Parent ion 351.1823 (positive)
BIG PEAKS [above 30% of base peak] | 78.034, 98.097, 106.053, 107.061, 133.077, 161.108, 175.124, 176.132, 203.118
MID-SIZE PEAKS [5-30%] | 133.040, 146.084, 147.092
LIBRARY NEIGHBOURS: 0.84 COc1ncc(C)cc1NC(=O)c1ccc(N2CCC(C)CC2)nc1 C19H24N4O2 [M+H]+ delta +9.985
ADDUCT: [M+H]+
FORMULA: C20H22N4O2
FRAGMENTS: 176.132 C11H16N2+; 175.124 C11H15N2+; 161.108 C10H13N2+; 133.077 C8H9N2+; 98.097 C6H12N+
GROUPS: methoxy, benzene ring, pyridine, piperidine
NAME: 5-[3-(2-methoxyphenyl)-1,2,4-oxadiazol-5-yl]-2-(4-methylpiperidin-1-yl)pyridine
SMILES: COc1ccccc1-c1noc(-c2ccc(N3CCC(C)CC3)nc2)n1
INSTRUMENT: Bruker timsTOF Pro 2
COLLISION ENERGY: 60 eV
CCS: 196.4
